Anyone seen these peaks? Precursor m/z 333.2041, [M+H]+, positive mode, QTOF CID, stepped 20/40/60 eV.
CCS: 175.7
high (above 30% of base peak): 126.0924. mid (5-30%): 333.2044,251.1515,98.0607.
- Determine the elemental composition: C16H24N6O2
- SMILES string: c1cc(CC(=O)NCC2OCCN(CC)C2c2nccn2C)[nH]n1
- Compound: N-{[(2S,3S)-4-ethyl-3-(1-methyl-1H-imidazol-2-yl)morpholin-2-yl]methyl}-2-(1H-pyrazol-5-yl)acetamide
